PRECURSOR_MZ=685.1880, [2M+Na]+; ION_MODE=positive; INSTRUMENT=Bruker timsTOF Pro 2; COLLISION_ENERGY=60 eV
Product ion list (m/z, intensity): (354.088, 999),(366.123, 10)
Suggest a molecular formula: C16H17N3O3S
Assign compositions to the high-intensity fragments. 354.088 C16H17N3NaO3S+
